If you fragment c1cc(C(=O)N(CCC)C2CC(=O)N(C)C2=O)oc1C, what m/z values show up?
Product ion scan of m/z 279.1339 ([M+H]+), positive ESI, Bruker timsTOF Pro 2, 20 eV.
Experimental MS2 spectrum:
279.1339 = 3%; 168.1028 = 3%
155.0822 = 8%; 125.1086 = 5%
109.0293 = 100%
CCS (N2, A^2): 160.3
